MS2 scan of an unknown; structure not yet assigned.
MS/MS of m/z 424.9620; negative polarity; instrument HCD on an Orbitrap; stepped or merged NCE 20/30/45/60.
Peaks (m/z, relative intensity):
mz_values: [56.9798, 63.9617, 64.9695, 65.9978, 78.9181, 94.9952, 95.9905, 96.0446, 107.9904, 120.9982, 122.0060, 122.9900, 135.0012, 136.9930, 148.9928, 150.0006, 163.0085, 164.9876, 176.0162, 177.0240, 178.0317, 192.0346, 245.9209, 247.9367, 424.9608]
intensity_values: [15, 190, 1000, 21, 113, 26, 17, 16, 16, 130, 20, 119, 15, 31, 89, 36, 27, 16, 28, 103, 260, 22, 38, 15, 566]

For [M-H]- the neutral molecule weighs 424.9620 + 1.0073 = 425.9693.
Elemental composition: C16H15BrN2O3S2, -3.5 ppm, RDBE 10.
My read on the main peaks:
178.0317 C9H8NOS-, loss of C7H6BrNO2S
177.0240 C9H7NOS-, loss of C7H7BrNO2S
148.9928 C7H3NOS-, loss of C9H11BrNO2S
120.9982 C6H3NS-, loss of C10H11BrNO3S
78.9181 Br-, loss of C16H14N2O3S2; bromide
64.9695 HO2S-, loss of C16H13BrN2OS
63.9617 O2S-, loss of C16H14BrN2OS
Fragment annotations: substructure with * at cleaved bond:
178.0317 *c1cc(-c2cc(CC)no2)cs1
177.0240 *c1cc(-c2cc(CC)no2)cs1
148.9928 *c1cc(-c2csc(*)c2)on1
Output: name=N-[(4-bromophenyl)methyl]-4-(3-ethyl-1,2-oxazol-5-yl)thiophene-2-sulfonamide; formula=C16H15BrN2O3S2; smiles=C(NS(=O)(=O)c1cc(-c2cc(CC)no2)cs1)c1ccc(Br)cc1
Heads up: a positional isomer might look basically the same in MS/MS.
